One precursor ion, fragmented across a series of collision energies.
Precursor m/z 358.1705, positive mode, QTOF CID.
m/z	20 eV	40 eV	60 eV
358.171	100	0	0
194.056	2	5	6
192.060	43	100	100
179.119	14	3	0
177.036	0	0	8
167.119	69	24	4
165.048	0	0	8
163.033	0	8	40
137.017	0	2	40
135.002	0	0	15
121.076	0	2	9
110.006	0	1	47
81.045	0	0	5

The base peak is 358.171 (C18H24N5OS+) when the collision energy is low and 192.060 (C9H10N3S+) when it is high.
{"adduct": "[M+H]+", "formula": "C18H23N5OS", "smiles": "CCc1nc(NCC2CCOC2c2ccnn2CC)c2ccsc2n1"}
